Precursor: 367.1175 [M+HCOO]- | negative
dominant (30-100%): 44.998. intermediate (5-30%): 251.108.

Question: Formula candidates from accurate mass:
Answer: C15H18F4O3 (+0.3 ppm), C21H19FS (+0.5 ppm), C9H20F2N2O8 (+1.6 ppm), C13H23O7P (+3.6 ppm); 31 CHNOPSFCl formulas within 5 ppm
Question: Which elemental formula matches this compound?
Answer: C15H18F4O3
Question: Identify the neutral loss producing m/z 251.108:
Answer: C2H3F3O2
Question: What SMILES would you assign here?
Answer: C(O)C(O)(CC(C)(C)c1cc(F)cc2c1OCC2)C(F)(F)F
Question: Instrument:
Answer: Orbitrap ID-X
Question: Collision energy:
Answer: NCE 20
